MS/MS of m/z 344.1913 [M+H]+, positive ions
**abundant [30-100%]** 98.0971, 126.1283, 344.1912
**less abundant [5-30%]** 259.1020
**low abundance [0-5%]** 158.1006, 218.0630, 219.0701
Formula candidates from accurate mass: C18H25N5S (+2.8 ppm), C14H30FNO5S (+3.4 ppm), C10H21F4N9 (-4.6 ppm); 36 CHNOPSFCl formulas within 10 ppm. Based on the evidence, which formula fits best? C18H25N5S. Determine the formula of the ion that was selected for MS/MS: C18H26N5S+. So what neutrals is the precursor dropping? C5H11N (piperidine) to 259.1020. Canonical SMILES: c1ccc(-c2nnc(SCCCN3CCCCC3)n2CC=C)cn1. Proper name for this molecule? 3-(5-{[3-(piperidin-1-yl)propyl]sulfanyl}-4-(prop-2-en-1-yl)-4H-1,2,4-triazol-3-yl)pyridine. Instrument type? Bruker timsTOF Pro 2. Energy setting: stepped 20/40/60 eV. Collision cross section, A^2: 184.2.
